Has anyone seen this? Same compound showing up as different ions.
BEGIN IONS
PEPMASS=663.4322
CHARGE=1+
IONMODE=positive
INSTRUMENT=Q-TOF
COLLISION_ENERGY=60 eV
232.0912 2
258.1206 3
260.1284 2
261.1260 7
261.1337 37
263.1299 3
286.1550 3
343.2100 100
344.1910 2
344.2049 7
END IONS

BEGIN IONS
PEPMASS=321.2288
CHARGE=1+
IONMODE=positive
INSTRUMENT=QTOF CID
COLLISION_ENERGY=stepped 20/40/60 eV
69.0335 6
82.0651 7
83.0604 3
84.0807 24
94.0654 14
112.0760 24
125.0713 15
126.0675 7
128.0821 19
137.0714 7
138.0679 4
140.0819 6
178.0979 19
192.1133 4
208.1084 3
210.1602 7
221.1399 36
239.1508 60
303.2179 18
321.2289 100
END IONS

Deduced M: 320.2215 from 663.4322 as [2M+Na]+, 320.2215 from 321.2288 as [M+H]+.
Suggest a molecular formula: C17H28N4O2
Note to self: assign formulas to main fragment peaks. from the [2M+Na]+ precursor, 343.2100 C17H28N4NaO2+; 261.1337 C13H17N4O2+; 258.1206 C12H17N3NaO2+
What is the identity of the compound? N-(2-cyclohexyl-1,5-dimethyl-3-oxo-2,3-dihydro-1H-pyrazol-4-yl)-1-methylpyrrolidine-3-carboxamide
Proposed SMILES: Cc1c(NC(=O)C2CCN(C)C2)c(=O)n(C2CCCCC2)n1C
